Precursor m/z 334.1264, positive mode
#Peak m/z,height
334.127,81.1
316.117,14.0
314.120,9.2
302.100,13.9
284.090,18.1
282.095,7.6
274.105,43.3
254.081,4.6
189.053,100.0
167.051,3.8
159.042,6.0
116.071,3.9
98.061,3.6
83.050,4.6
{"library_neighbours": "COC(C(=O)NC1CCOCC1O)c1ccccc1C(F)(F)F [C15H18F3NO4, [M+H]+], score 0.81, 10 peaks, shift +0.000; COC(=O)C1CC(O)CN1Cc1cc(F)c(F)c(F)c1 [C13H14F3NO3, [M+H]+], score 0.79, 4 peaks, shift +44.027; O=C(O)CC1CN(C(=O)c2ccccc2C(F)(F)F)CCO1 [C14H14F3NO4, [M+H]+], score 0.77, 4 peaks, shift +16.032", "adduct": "[M+H]+", "formula": "C15H18F3NO4", "smiles": "O1CCC(O)C(NC(=O)C(OC)c2ccccc2C(F)(F)F)C1", "instrument": "Bruker timsTOF Pro 2", "collision_energy": "20 eV", "ccs": "168.7"}
